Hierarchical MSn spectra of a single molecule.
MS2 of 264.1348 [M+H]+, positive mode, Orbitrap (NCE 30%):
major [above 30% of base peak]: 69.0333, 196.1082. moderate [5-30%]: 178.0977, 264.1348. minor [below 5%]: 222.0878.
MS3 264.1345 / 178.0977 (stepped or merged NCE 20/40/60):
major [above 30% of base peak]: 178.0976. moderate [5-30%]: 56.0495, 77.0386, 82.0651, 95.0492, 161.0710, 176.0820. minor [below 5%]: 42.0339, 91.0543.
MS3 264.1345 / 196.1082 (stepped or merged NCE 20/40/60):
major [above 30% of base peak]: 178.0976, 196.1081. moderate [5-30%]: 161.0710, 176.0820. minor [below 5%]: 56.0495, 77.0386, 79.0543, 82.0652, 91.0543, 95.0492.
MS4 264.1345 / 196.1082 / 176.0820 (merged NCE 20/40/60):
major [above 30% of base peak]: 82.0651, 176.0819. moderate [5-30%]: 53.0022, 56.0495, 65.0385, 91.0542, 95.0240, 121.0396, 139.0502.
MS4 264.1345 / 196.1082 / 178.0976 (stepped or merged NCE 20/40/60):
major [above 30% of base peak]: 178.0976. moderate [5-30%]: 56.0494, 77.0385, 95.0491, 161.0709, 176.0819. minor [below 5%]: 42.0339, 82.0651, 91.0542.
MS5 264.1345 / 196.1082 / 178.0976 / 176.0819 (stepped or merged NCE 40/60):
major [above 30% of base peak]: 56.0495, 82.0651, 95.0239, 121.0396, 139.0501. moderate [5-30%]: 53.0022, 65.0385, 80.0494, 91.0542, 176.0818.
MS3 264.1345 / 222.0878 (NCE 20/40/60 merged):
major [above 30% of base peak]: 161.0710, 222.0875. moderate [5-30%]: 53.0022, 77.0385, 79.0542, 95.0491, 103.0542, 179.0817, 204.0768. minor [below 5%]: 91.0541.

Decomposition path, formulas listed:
C13H18N3O3+, minus C4H6O2 gives C9H12N3O+
C13H18N3O3+, minus C4H4O gives C9H14N3O2+, minus H4O gives C9H10N3O+
C13H18N3O3+, minus C4H4O gives C9H14N3O2+, minus H2O gives C9H12N3O+, minus H2 gives C9H10N3O+
C13H18N3O3+, minus C3H6 gives C10H12N3O3+
Which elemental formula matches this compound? C13H17N3O3. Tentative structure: O=C(O)c1cc(C2CCN(C(=O)C3CC3)CC2)[nH]n1.
